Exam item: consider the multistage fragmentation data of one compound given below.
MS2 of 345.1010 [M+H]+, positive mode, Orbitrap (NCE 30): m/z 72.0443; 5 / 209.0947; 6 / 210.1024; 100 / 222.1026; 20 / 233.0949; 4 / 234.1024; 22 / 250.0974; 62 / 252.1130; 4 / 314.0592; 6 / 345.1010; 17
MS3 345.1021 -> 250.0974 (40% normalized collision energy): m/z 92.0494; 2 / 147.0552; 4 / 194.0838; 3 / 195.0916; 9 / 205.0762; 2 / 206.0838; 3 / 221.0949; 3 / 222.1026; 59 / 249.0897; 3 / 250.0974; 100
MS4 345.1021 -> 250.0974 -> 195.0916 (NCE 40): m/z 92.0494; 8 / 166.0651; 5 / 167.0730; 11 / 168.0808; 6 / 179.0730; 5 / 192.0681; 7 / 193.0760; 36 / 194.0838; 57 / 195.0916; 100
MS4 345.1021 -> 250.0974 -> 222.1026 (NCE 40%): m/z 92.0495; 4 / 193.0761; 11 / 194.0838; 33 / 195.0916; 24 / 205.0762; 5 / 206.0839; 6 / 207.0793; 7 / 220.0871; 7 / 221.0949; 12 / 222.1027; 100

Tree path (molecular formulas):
C16H17N4O3S+ -(CH5NO2S)-> C15H12N3O+ -(C2HNO)-> C13H11N2+
C16H17N4O3S+ -(CH5NO2S)-> C15H12N3O+ -(CO)-> C14H12N3+
1. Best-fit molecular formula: C16H16N4O3S
2. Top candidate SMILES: CNS(=O)(=O)CC(=O)Nc1ccc(-n2ncc3ccccc32)cc1
